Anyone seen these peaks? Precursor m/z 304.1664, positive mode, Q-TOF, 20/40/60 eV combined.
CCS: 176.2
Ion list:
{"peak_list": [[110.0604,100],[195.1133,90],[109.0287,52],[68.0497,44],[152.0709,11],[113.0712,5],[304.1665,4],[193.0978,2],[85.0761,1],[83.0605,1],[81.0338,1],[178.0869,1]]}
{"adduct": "[M+H]+", "neutral_mass": "303.1583", "formula": "C16H21N3O3", "fragments": "195.1133 C10H15N2O2+; 110.0604 C6H8NO+; 109.0287 C6H5O2+", "rdbe": "8", "smiles": "Cc1ccoc1C(=O)N1CCN(Cc2c(C)noc2C)CC1"}
